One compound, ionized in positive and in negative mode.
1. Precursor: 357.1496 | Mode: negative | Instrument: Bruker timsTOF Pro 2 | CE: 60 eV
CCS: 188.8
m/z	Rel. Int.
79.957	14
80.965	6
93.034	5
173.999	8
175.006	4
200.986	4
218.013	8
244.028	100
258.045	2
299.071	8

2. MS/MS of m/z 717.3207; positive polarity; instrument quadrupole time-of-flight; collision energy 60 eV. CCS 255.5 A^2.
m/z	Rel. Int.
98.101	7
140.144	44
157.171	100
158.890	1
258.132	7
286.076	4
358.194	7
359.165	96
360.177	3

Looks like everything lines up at 358.1569 from 357.1496 as [M-H]-, 358.1567 from 717.3207 as [2M+H]+ neutral.
Neutral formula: C16H26N2O5S
What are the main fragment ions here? from the [2M+H]+ precursor, 286.076 C12H16NO5S+, 157.171 C9H21N2+, 140.144 C9H18N+
Structure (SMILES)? CCCCN1CCC(NS(=O)(=O)c2c(C)oc(C)c2C(=O)O)CC1
Name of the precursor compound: 4-[(1-butylpiperidin-4-yl)sulfamoyl]-2,5-dimethylfuran-3-carboxylic acid
